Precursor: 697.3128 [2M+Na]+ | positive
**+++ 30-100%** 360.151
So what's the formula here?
C14H22F3N3O3
Which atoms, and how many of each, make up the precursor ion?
C28H44F6N6NaO6+
MS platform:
Bruker timsTOF Pro 2
Collision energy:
60 eV
CCS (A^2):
243.9
